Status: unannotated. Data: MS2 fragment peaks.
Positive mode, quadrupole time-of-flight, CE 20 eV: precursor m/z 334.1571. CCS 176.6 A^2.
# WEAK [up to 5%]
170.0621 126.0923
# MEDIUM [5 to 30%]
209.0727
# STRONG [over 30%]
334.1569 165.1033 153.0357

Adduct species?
[M+H]+
Neutral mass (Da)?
333.1489
Precursor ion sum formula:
C17H21FN3O3+
Peak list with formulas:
170.0621 C8H9FNO2+; 153.0357 C8H6FO2+
Any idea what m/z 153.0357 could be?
C8H6FO2+
Identify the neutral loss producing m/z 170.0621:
C9H12N2O
Which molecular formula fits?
C17H20FN3O3
Unsaturation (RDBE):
9
Which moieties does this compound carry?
amide; methoxy; benzene ring; aryl fluoride
Connectivity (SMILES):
n1nc(C)oc1CC1CCC(NC(=O)c2cccc(OC)c2F)C1
